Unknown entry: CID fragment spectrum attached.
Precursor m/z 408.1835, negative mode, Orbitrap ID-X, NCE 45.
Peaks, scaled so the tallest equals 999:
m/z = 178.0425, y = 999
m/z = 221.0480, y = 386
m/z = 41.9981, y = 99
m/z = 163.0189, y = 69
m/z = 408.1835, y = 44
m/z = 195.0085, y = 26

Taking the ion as [M-H]-, the neutral mass is 408.1835 + 1.0073 = 409.1908 Da.
47 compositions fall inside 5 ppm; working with C24H28ClN3O (-3.2 ppm; RDBE 12).
Breaking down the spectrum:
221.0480 C11H10ClN2O-, loss of C13H17N
178.0425 C10H9ClN-, loss of C14H18N2O
41.9981 CNO-, loss of C23H27ClN2; cyanate
Fragments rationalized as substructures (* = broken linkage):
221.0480 *NC(=O)c1[nH]c2ccc(Cl)cc2c1CC
178.0425 *c1[nH]c2ccc(Cl)cc2c1CC
In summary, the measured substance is CCc1c(C(=O)NCCc2ccc(N3CCCCC3)cc2)[nH]c2ccc(Cl)cc12, of composition C24H28ClN3O.
Classification: Piperidines / Phenylpiperidines
